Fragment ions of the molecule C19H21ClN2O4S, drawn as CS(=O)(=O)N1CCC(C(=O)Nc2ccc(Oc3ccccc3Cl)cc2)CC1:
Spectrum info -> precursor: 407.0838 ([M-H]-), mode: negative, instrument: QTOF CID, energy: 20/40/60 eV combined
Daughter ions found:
above 30% of base peak: m/z 329.1075 [C18H18ClN2O2-]; 407.0847 [C19H20ClN2O4S-]
5-30%: m/z 93.9974 [CH4NO2S-]; 134.0249 [C7H4NO2-]; 218.0384 [C12H9ClNO-]
below 5%: m/z 218.1066 [C12H14N2O2-]; 312.0805 [C18H15ClNO2-]
